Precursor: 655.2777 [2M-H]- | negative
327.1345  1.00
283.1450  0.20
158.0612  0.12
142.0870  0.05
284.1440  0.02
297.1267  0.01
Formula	C18H20N2O4
Fragments	327.1345 C18H19N2O4-; 283.1450 C17H19N2O2-; 158.0612 C10H8NO-
Smiles	CC1CN(C(=O)Cn2ccc(=O)c3ccccc32)CC1(C)C(=O)O
Instrument	Bruker timsTOF Pro 2
Collision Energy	20/40/60 eV combined
Ccs	250.3
